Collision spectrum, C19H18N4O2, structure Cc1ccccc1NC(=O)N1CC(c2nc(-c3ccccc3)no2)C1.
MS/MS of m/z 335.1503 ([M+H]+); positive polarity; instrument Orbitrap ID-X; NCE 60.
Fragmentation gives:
134.0597		3
131.0600		45
119.0600		5
106.0647		2
105.0443		4
95.0487		8
91.0539		4
55.0176		100
